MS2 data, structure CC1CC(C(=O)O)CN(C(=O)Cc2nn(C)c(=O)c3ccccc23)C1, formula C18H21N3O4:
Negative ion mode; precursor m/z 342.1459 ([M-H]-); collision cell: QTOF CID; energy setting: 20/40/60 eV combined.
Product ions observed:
| Product m/z | rel_int |
| :-: | :-: |
| 142.0871 | 1.00 |
| 173.0718 | 0.07 |
| 184.0273 | 0.08 |
| 199.0510 | 0.44 |
| 342.1448 | 0.40 |
CCS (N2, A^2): 193.4
